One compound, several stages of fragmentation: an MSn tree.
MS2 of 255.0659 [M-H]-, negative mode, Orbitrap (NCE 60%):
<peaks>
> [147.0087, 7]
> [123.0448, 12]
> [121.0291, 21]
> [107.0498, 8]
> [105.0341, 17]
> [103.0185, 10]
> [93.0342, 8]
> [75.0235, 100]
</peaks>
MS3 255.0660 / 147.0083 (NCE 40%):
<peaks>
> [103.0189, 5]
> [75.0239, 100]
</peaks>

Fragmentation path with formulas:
C15H11O4-, minus C7H8O gives C8H3O3-
FORMULA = C15H12O4
CLASS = Benzenoids > Benzene and substituted derivatives > Benzoic acids and derivatives
SMILES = O=C(O)c1ccccc1C(=O)OCc1ccccc1
NAME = Monobenzyl phthalate
REPORTED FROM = Nicotiana tabacum
